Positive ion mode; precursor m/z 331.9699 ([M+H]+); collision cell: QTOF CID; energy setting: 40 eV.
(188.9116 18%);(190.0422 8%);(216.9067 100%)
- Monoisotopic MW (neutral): 330.9611
- What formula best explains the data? C12H11BrClNO3
- MS2 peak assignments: 216.9067 C7H3BrClO+, 190.0422 C11H9ClN+, 188.9116 C6H3BrCl+
- Resolved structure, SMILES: O=C(NC1CC(C(=O)O)C1)c1ccc(Br)cc1Cl
